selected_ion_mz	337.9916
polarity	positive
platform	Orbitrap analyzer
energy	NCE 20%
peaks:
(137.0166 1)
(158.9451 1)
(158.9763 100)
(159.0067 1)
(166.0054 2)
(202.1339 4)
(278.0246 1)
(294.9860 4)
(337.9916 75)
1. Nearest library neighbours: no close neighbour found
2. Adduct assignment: [M+H]+
3. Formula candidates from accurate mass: C14H9Cl2N3OS (0.0 ppm), C10H12NO6PS2 (-0.1 ppm), C9H6ClF2N5O3S (-1.4 ppm), C8H10ClF2NO7S (+2.6 ppm), C8H13ClFNO6S2 (-4.0 ppm); 44 CHNOPSFCl formulas within 5 ppm
4. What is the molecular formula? C14H9Cl2N3OS
5. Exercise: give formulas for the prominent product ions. 158.9763 C7H5Cl2+
6. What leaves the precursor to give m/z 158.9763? C7H5N3OS
7. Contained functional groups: thioether, benzene ring, pyridine, aryl chloride
8. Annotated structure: O=c1nc(SCc2ccc(Cl)c(Cl)c2)nc2ccccn12
